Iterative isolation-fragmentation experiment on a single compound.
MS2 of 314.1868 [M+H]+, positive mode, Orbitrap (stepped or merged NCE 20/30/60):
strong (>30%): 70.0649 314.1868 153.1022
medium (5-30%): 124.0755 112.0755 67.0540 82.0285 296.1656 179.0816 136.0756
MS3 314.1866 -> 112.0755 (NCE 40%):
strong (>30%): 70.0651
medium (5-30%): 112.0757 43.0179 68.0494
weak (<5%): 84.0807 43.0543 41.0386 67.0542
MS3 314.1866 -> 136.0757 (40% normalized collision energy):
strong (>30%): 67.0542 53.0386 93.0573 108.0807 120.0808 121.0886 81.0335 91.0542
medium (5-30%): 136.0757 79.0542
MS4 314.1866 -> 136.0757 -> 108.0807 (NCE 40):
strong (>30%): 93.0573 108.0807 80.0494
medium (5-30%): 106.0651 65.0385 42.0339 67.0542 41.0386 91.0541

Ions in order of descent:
C18H24N3O2+ -(C12H14N2O)-> C6H10NO+
C18H24N3O2+ -(C10H14N2O)-> C8H10NO+ -(CO)-> C7H10N+
Q: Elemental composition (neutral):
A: C18H23N3O2
Q: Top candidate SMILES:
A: Cc1cc(C)c(NC(=O)N2CCCC2c2cc(C)no2)c(C)c1
